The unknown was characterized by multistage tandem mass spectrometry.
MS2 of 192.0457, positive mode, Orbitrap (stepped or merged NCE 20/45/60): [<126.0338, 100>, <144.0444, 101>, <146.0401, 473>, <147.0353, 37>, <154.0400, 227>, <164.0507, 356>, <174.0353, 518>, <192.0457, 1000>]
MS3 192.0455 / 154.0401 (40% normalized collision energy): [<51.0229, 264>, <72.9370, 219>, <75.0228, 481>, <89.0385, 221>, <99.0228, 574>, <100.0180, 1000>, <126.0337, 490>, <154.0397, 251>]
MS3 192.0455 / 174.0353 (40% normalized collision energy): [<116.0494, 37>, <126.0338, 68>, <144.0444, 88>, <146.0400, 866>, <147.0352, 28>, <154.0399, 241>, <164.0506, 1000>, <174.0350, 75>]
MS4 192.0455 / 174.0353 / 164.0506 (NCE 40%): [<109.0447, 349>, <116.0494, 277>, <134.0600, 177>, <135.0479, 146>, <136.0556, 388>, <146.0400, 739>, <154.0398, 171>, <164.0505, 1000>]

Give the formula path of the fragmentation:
C10H7FNO2+, minus H2O gives C10H5FNO+
1. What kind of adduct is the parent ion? [M+H]+
2. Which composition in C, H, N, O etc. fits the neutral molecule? C10H6FNO2
3. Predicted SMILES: O=C(O)c1cc(F)cc2cccnc12
4. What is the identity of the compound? 6-Fluoroquinoline-8-carboxylic acid
